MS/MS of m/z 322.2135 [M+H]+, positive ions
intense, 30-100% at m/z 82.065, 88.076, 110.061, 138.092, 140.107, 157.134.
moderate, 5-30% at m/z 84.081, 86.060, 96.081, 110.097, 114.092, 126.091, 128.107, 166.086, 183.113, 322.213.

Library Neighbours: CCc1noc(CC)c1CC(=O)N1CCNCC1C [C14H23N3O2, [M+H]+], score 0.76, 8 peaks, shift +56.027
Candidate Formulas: C17H27N3O3 (+3.1 ppm), C12H28ClN7O (+5.7 ppm), C12H25F2N7O (-8.2 ppm), C22H27NO (-9.5 ppm); 15 CHNOPSFCl formulas within 10 ppm
Formula: C17H27N3O3
Diagnostic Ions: 84.081 = tetrahydropyridinium (piperidine type)
Groups: amide, tertiary amine, piperidine, morpholine
Name: 2-(3,5-diethyl-1,2-oxazol-4-yl)-1-{4-methyl-octahydro-2H-pyrido[4,3-b][1,4]oxazin-6-yl}ethan-1-one
Smiles: CCc1noc(CC)c1CC(=O)N1CCC2OCCN(C)C2C1
Instrument: Bruker timsTOF Pro 2
Collision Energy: 40 eV
Ccs: 179.3
